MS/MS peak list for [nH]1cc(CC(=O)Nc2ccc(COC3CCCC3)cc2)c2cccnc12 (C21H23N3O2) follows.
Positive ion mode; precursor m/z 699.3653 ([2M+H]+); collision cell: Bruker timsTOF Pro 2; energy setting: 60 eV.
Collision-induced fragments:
	264.113=0.41
	131.063=0.06
	106.065=1.00
CCS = 273.9
